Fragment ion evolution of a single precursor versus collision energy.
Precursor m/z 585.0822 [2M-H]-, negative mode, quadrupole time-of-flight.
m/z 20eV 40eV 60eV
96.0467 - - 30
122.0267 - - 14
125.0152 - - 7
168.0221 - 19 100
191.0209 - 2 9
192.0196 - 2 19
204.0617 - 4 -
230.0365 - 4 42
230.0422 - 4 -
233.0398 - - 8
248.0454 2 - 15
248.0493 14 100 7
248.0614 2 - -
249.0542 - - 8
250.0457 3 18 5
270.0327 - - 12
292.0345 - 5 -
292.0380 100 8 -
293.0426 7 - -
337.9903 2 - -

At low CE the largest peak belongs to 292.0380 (C14H11ClNO4-); by high CE, 168.0221 (C8H7ClNO-) is largest.
Q: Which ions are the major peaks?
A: 292.0380 C14H11ClNO4-; 248.0493 C13H11ClNO2-; 168.0221 C8H7ClNO-; 122.0267 C6H4NO2-; 96.0467 C5H6NO-
Q: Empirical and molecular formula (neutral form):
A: C14H12ClNO4
Q: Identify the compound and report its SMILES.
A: Cc1cc(Cl)ccc1C(=O)NCc1ccc(C(=O)O)o1
